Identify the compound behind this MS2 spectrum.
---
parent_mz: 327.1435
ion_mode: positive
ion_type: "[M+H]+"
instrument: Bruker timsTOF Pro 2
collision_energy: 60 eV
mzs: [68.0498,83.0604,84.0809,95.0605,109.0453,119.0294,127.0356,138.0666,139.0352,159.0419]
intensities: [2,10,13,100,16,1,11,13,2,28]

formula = C15H17F3N4O
groups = urea; benzene ring; pyrazole; trifluoromethyl
smiles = CN(Cc1ccc(C(F)(F)F)cc1)C(=O)NCc1cnn(C)c1
